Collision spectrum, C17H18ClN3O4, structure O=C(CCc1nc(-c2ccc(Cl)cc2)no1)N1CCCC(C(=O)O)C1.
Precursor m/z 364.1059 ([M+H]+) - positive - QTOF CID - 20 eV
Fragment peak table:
112.076 [5] 130.086 [4] 207.033 [7] 212.092 [100] 235.027 [25] 346.096 [7] 364.106 [66]
Collision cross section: 185.5
